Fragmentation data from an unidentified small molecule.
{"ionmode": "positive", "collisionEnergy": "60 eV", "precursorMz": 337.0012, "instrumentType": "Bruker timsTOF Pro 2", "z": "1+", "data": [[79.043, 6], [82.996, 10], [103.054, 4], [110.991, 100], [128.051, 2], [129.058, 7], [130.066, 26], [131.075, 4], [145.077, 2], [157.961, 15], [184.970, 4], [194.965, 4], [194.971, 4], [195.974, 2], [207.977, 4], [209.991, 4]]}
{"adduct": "[M+H]+", "neutral_mass": "335.9932", "precursor_ion": "C14H14BrN2OS+", "fragments": "157.961 C5H5BrN+; 130.066 C9H8N+; 129.058 C9H7N+; 110.991 C5H3OS+; 82.996 C4H3S+", "formula": "C14H13BrN2OS", "rdbe": "9", "groups": "amide, pyridine, thiophene, aryl bromide", "smiles": "C(NC(=O)c1ccsc1)(c1cncc(Br)c1)C1CC1", "name": "N-[(5-bromopyridin-3-yl)(cyclopropyl)methyl]thiophene-3-carboxamide"}
